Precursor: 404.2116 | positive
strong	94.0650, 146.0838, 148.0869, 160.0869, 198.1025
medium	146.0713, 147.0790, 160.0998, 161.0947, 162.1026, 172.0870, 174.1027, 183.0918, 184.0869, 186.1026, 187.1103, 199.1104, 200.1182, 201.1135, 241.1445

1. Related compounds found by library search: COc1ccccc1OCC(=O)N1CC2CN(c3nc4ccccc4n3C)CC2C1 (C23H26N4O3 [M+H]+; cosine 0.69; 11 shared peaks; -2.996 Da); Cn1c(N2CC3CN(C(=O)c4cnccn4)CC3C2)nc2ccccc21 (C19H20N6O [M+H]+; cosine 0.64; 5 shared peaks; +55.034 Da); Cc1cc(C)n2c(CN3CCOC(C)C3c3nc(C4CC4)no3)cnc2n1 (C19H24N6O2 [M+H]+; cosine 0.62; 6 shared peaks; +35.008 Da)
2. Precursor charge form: [M+H]+
3. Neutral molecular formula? C20H29N5O2S
4. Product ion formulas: 198.1025 C12H12N3+; 187.1103 C11H13N3+; 186.1026 C11H12N3+; 162.1026 C9H12N3+; 161.0947 C9H11N3+; 160.0869 C9H10N3+; 148.0869 C8H10N3+; 94.0650 C6H8N+
5. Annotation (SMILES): Cn1c(N2CC3CN(S(=O)(=O)N4CCCCCC4)CC3C2)nc2ccccc21
6. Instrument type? Orbitrap ID-X
7. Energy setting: NCE 60
